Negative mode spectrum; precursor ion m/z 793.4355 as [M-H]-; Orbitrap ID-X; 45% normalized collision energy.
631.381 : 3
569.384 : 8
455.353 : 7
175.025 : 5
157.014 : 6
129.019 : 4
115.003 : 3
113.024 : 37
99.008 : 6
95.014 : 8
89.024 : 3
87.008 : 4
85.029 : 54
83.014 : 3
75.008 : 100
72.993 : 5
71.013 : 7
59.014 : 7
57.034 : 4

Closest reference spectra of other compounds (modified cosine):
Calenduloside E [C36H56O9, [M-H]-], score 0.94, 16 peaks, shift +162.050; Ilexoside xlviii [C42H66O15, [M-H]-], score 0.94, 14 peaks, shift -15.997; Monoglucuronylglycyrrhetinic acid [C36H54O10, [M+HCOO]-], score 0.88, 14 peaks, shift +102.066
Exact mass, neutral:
794.4453
Molecular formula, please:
C42H66O14
Formula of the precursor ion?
C42H65O14-
Major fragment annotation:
113.024 C5H5O3-; 85.029 C4H5O2-; 75.008 C2H3O3-
Total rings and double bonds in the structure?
10
So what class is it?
Prenol lipids / Terpene glycosides
What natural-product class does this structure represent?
Terpenoids; Triterpenoids
Please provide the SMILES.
CC1(C)CCC2(C(=O)OC3OC(CO)C(O)C(O)C3O)CCC3(C)C(=CCC4C5(C)CCC(OC6OC(C(=O)O)C(O)C(O)C6O)C(C)(C)C5CCC43C)C2C1
Title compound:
Wedelin
Organisms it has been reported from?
Panax japonicus, Chenopodium quinoa and others
